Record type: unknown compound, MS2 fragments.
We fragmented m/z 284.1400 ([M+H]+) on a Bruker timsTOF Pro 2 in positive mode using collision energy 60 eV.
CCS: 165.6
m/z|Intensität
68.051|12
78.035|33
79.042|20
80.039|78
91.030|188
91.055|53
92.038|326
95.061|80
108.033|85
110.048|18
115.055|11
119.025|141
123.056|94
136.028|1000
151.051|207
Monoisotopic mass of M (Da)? 283.1321. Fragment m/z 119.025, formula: C6H3N2O+. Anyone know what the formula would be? C16H17N3O2. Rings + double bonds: 10. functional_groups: methoxy, urea, benzene ring, pyridine. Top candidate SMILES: c1ccc(C2CCN2C(=O)Nc2cccnc2OC)cc1. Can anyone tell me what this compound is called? N-(2-methoxypyridin-3-yl)-2-phenylazetidine-1-carboxamide.
